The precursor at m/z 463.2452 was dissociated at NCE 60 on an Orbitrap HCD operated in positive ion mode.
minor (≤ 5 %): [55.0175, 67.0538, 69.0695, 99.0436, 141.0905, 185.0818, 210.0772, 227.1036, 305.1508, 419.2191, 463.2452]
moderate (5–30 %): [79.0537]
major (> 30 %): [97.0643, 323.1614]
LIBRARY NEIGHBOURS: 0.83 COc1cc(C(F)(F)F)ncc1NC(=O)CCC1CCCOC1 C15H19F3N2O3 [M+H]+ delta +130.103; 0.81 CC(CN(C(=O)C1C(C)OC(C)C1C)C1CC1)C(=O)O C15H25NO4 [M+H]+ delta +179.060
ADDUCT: [M+H]+
NEUTRAL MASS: 462.2379
FORMULA: C25H30N6O3
PRECURSOR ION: C25H31N6O3+
FRAGMENTS: 323.1614 C17H19N6O+; 97.0643 C6H9O+; 79.0537 C6H7+
SMILES: Nc1ccc(-c2nc(N3CC4CCC(C3)O4)c3cnn(C4CCC5(CC4)OCCO5)c3n2)cc1
